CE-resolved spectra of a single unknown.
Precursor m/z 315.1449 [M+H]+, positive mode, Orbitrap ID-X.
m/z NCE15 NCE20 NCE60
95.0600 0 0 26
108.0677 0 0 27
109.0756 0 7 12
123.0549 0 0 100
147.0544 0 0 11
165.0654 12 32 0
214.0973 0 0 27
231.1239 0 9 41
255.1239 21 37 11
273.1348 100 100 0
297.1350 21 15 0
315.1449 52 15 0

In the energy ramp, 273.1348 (C14H17N4O2+) starts as the base peak and 123.0549 (C6H7N2O+) ends as it.
FRAGMENTS: 297.1350 C16H17N4O2+, 273.1348 C14H17N4O2+, 255.1239 C14H15N4O+, 231.1239 C12H15N4O+, 214.0973 C12H12N3O+, 165.0654 C8H9N2O2+, 147.0544 C8H7N2O+, 123.0549 C6H7N2O+
FORMULA: C16H18N4O3
SMILES: CC(=O)Nc1ccc(Oc2ccc(NC(C)=O)c(N)c2)cc1N
